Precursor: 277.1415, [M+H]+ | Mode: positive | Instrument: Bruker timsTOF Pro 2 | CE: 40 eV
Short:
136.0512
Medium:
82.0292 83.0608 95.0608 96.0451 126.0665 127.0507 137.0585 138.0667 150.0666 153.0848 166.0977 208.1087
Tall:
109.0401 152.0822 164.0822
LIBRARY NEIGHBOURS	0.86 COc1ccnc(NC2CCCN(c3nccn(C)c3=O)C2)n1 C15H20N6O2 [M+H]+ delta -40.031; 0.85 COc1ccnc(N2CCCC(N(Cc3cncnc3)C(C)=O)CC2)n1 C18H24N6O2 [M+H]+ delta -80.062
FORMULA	C12H16N6O2
GROUPS	methoxy, morpholine, pyrimidine
SMILES	c1ncnn1CC1CN(c2nccc(OC)n2)CCO1
